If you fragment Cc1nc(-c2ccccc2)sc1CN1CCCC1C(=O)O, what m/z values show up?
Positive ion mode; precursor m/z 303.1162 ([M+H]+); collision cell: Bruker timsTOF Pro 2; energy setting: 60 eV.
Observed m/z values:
176.054[100],104.050[88],85.011[52],100.076[47],188.054[42],70.066[26],128.070[14],73.011[10],121.011[7],77.039[7],91.055[2]
